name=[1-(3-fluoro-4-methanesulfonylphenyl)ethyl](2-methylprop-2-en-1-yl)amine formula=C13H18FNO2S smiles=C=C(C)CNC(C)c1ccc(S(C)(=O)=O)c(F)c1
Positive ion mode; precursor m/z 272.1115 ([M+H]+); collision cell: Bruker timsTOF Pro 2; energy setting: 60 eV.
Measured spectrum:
0-5% at m/z 74.0159 / 89.0396 / 113.0404 / 146.0537.
5-30% at m/z 75.0239 / 83.0301 / 95.0302 [C6H4F+] / 96.0382 [C6H5F+] / 101.0395 / 111.0614 / 119.0498 / 121.0454 [C8H6F+] / 122.0530 [C8H7F+] / 139.0560.
30-100% at m/z 91.0553 / 109.0458 [C7H6F+].
